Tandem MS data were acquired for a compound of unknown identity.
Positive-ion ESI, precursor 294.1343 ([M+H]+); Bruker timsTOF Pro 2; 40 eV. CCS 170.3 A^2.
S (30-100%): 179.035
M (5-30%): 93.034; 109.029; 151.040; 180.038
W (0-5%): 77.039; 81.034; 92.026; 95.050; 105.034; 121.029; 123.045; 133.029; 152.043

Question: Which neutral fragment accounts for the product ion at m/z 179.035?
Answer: C6H13NO
Question: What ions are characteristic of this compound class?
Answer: 105.034 = benzoyl, 77.039 = phenyl
Question: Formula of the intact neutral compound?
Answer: C15H19NO5
Question: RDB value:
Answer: 7
Question: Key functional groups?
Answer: carboxylic acid; amide; benzene ring
Question: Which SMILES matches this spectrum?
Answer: O=C(O)COc1cccc(C(=O)NCC2CCCOC2)c1
